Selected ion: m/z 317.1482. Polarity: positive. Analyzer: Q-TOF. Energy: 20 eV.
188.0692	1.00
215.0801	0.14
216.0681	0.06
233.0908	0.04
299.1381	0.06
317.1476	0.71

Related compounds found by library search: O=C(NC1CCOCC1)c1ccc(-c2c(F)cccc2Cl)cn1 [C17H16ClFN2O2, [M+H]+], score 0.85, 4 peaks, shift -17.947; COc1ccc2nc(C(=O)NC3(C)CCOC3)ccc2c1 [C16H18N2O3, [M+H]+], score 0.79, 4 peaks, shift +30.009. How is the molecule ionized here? [M+H]+. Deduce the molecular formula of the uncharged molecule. C15H19F3N2O2. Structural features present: amide, alcohol, pyridine, trifluoromethyl. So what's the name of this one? 2-methyl-N-[(1r,3r)-3-(hydroxymethyl)cyclobutyl]-2-[6-(trifluoromethyl)pyridin-2-yl]propanamide. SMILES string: CC(C)(C(=O)NC1CC(CO)C1)c1cccc(C(F)(F)F)n1.
